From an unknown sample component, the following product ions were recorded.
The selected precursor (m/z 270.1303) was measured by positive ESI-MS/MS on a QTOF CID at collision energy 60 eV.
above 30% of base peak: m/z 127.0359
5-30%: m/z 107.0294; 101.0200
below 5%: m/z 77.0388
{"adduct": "[M+H]+", "formula": "C14H17F2NO2", "name": "N-[1-(2,5-difluorophenyl)propyl]oxolane-3-carboxamide", "smiles": "CCC(NC(=O)C1CCOC1)c1cc(F)ccc1F"}
